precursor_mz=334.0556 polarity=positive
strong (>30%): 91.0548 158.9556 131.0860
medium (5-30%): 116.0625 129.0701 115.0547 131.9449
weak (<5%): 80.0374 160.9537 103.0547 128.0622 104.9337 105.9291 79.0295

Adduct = [M+H]+
Formula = C15H16BrN3O
Rdbe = 9
Smiles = O=C(NCc1[nH]ncc1Br)C1CCc2ccccc2C1
Name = N-[(4-bromo-1H-pyrazol-5-yl)methyl]-1,2,3,4-tetrahydronaphthalene-2-carboxamide
Instrument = Bruker timsTOF Pro 2
Collision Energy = 60 eV
Ccs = 166.4
